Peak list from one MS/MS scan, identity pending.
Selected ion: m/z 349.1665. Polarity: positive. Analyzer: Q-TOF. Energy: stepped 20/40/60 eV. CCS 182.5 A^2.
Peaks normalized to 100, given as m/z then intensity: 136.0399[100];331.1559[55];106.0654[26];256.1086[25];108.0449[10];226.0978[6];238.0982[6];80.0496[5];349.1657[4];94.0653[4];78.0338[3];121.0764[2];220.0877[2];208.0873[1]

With [M+H]+ as the ion type, we get M = 349.1665 - 1.0073 = 348.1592.
Of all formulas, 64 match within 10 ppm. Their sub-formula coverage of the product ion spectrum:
C20H20N4O2 +1.7 ppm, 100%
C10H18F2N10O2 +2.9 ppm, 100%
C18H25N2O3P -3.0 ppm, 100%
Candidate C20H20N4O2 preferred (+1.7 ppm, RDBE 13); candidates such as C10H18F2N10O2 achieve the same coverage only with more heteroatom kinds.
Assign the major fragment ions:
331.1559 C20H19N4O+, loss of water (H2O)
256.1086 C14H14N3O2+, loss of C6H7N
238.0982 C14H12N3O+, loss of C6H9NO
226.0978 C13H12N3O+, loss of C7H9NO
136.0399 C7H6NO2+, loss of C13H15N3
108.0449 C6H6NO+, loss of C14H15N3O
106.0654 C7H8N+, loss of C13H13N3O2
Structural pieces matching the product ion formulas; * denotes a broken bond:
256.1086 *CNc1ccccc1NC(=O)c1ccc(C)[nH]c1=O
238.0982 *C(=O)Nc1ccccc1NCCc1ccccn1
136.0399 *C(=O)c1ccc(C)[nH]c1=O
108.0449 *c1ccc(C)[nH]c1=O
Hence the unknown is Cc1ccc(C(=O)Nc2ccccc2NCCc2ccccn2)c(=O)[nH]1, corresponding to C20H20N4O2.
